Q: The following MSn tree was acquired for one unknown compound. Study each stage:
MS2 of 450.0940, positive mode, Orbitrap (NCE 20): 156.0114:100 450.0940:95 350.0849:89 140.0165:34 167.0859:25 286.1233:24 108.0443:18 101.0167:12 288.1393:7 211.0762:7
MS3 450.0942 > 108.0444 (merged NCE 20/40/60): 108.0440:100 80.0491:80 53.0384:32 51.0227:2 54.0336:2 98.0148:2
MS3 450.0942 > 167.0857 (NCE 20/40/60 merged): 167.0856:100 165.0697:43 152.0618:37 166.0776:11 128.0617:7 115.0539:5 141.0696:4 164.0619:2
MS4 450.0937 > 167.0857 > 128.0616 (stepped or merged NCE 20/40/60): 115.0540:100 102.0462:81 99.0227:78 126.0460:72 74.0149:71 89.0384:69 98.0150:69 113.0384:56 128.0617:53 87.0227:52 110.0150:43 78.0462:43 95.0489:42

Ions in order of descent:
C23H20N3O3S2+ -(C10H9N3O3S2)-> C13H11+ -(C3H3)-> C10H8+
Which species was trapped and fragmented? [M+H]+
Neutral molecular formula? C23H19N3O3S2
Which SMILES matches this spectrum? O=C(Nc1ccc(S(=O)(=O)Nc2nccs2)cc1)C(c1ccccc1)c1ccccc1
